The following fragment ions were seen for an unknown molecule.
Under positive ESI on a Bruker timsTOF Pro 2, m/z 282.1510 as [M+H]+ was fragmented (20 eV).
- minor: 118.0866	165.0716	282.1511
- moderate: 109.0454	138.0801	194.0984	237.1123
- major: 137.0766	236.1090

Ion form [M+H]+; neutral M computed as 282.1510 - 1.0073 = 281.1437.
Formula: C15H20FNO3, +3.6 ppm, RDBE 6 (one of 17 candidates at 10 ppm).
Consistent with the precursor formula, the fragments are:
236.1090 C13H15FNO2+, loss of ethanol (C2H6O)
194.0984 C11H13FNO+, loss of C4H8O2
137.0766 C9H10F+, loss of C6H11NO3
109.0454 C7H6F+, loss of C8H15NO3; fluorobenzyl
Bond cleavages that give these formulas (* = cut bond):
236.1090 *C(=O)CCNC(=O)C(C)(C)c1cccc(F)c1
194.0984 *CNC(=O)C(C)(C)c1cccc(F)c1
137.0766 *C(C)(C)c1cccc(F)c1
The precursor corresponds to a C15H20FNO3 species with structure CCOC(=O)CCNC(=O)C(C)(C)c1cccc(F)c1.
Remember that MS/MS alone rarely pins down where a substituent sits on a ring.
